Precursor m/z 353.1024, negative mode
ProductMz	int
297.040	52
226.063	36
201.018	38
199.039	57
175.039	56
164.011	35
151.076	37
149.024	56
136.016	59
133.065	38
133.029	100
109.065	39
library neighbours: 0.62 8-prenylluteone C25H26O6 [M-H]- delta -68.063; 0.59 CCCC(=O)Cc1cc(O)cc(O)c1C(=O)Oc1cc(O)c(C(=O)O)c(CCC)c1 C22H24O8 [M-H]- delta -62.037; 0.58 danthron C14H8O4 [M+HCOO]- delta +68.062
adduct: [M-H]-
neutral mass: 354.1103
candidate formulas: C15H19ClN4O4 (+0.5 ppm), C9H22F3N4O3PS (-1.6 ppm), C20H18O6 (-1.9 ppm), C10H22ClF3N4O2S (-2.1 ppm), C13H23F5OS2 (-3.9 ppm); 50 CHNOPSFCl formulas within 5 ppm
formula: C20H18O6
fragments: 297.040 C16H9O6-; 199.039 C12H7O3-; 175.039 C10H7O3-; 149.024 C8H5O3-; 133.029 C8H5O2-
smiles: CC(C)=CCc1c(O)cc(O)c2c(=O)c(-c3ccc(O)cc3O)coc12
name: 2,3-Dehydrokievitone
reported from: Phaseolus vulgaris, Lupinus luteus and others
instrument: Orbitrap ID-X
collision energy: NCE 60
